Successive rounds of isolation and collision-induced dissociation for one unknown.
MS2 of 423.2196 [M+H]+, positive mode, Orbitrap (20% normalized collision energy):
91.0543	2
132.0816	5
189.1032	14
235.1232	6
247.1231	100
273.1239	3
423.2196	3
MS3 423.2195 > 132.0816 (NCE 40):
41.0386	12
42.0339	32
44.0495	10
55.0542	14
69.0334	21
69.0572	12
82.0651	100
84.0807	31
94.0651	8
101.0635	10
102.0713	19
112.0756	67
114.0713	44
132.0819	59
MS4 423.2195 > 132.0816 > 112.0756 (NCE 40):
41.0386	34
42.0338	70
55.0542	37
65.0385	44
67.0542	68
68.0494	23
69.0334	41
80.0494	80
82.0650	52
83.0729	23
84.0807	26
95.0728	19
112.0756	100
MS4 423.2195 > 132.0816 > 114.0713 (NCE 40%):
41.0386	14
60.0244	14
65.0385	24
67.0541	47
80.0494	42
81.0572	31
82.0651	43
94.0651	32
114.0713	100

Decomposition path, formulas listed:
C24H28FN4O2+ -(C18H17N3O)-> C6H11FNO+ -(FH)-> C6H10NO+
C24H28FN4O2+ -(C18H17N3O)-> C6H11FNO+ -(H2O)-> C6H9FN+
{"formula": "C24H27FN4O2", "smiles": "O=C(CN1CCC(F)(CO)C1)NCc1cn(Cc2ccccc2)nc1-c1ccccc1"}
